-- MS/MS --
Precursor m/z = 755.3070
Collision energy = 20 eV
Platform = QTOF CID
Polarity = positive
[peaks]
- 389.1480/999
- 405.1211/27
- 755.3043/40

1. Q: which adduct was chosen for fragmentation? [2M+Na]+
2. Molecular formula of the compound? C21H22N2O4
